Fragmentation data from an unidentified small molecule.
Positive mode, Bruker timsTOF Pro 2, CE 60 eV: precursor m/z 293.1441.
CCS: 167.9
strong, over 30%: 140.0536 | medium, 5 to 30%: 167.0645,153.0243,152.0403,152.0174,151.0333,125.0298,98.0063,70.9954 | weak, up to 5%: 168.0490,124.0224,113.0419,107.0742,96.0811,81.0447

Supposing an [M+H]+ ion, M works out to 293.1441 - 1.0073 = 292.1368 Da.
The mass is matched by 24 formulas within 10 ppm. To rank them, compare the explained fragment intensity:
C14H20N4OS +3.6 ppm, 100%
C12H25N2O2PS -2.1 ppm, 90%
C11H21FN4O2S -0.3 ppm, 87%
C13H25ClN2OS -2.7 ppm, 73%
C11H24N4OS2 -8.0 ppm, 73%
Looks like C14H20N4OS is the answer: fragments fit, +3.6 ppm, RDBE 7.
Given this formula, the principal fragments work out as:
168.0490 C8H10NOS+, loss of C6H11N3
167.0645 C8H11N2S+, loss of C6H10N2O
152.0403 C7H8N2S+, loss of C7H13N2O
152.0174 C7H6NOS+, loss of C7H15N3
151.0333 C7H7N2S+, loss of C7H14N2O
140.0536 C7H10NS+, loss of C7H11N3O
125.0298 C6H7NS+, loss of C8H14N3O
124.0224 C6H6NS+, loss of C8H15N3O
98.0063 C4H4NS+, loss of C10H17N3O
Substructure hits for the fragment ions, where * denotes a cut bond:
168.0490 *C(=O)Cc1csc(C(C)C)n1
140.0536 *Cc1csc(C(C)C)n1
125.0298 *c1csc(C(C)C)n1
124.0224 *c1csc(C(C)C)n1
Annotation: CC(Cn1cccn1)NC(=O)Cc1csc(C(C)C)n1, C14H20N4OS
Can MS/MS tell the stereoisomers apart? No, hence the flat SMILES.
